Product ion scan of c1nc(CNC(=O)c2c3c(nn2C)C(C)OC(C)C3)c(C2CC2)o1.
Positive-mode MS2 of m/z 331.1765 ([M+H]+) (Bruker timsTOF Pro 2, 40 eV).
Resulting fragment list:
[67.0544,138]
[77.0392,64]
[86.0601,164]
[94.0651,244]
[95.0493,146]
[111.0914,56]
[121.0762,65]
[122.0601,423]
[149.0713,1000]
[153.1025,85]
[193.0972,148]
[196.1440,60]
